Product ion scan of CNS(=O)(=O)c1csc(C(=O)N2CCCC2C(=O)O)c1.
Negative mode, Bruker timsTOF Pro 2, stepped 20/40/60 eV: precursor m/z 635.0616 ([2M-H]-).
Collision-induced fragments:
[64.971/2.0 91.981/8.1 93.997/6.9 180.049/3.7 317.027/100.0]
